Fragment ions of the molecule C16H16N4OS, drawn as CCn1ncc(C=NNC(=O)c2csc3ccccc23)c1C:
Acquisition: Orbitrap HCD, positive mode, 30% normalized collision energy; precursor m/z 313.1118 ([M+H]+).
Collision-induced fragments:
313.1113 / 27 [C16H17N4OS+], 228.0588 / 13, 203.0272 / 3 [C10H7N2OS+], 179.0927 / 14 [C8H11N4O+], 178.0319 / 9 [C9H8NOS+], 172.0994 / 2, 161.0053 / 100 [C9H5OS+], 136.0867 / 93 [C7H10N3+], 135.0260 / 7 [C8H7S+], 119.0601 / 6 [C7H7N2+], 111.0914 / 17 [C6H11N2+], 108.0554 / 10 [C5H6N3+]
